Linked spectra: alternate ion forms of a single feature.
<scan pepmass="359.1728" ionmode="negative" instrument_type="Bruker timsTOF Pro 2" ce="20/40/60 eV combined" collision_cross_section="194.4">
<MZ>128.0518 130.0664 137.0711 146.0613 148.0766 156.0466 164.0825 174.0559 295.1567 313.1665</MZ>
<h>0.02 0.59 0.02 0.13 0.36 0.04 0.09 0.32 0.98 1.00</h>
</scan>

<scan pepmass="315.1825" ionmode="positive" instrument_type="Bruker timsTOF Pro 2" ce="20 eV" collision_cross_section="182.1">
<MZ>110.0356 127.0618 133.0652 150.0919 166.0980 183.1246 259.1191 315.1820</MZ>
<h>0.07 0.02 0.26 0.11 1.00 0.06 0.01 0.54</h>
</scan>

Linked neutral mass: 314.1746 from 359.1728 as [M+HCOO]-; 314.1752 from 315.1825 as [M+H]+
Q: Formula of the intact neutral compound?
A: C17H22N4O2
Q: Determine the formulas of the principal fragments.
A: from the [M+HCOO]- precursor, 313.1665 C17H21N4O2-, 295.1567 C17H19N4O-, 174.0559 C10H8NO2-, 148.0766 C9H10NO-, 130.0664 C9H8N-
Q: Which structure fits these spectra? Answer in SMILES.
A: CC(C)Cn1cc(NC(=O)NC2c3ccccc3CC2O)cn1
